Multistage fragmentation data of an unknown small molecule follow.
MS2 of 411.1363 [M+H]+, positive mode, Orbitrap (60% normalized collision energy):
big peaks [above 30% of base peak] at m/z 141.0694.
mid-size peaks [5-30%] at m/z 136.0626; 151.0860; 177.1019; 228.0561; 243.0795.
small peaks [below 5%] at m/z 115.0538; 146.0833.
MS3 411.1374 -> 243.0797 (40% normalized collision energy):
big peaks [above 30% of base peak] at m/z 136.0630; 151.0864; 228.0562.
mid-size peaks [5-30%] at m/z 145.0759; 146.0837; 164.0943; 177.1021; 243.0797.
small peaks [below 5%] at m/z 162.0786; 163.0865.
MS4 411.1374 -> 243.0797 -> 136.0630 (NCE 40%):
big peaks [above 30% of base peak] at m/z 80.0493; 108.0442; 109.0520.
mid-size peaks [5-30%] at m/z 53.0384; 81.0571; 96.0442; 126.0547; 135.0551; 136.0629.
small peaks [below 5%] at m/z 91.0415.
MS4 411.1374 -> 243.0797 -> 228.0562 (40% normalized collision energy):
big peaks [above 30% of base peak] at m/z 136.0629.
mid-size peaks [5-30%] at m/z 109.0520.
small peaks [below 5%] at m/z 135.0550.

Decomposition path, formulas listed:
C22H23N2O4S+ -(C12H8O)-> C10H15N2O3S+ -(C3H7O2S)-> C7H8N2O+
C22H23N2O4S+ -(C12H8O)-> C10H15N2O3S+ -(CH3)-> C9H12N2O3S+
From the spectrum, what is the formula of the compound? C22H22N2O4S
Which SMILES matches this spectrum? COc1ccc(N2CCCS2(=O)=O)cc1NC(=O)Cc1cccc2ccccc12
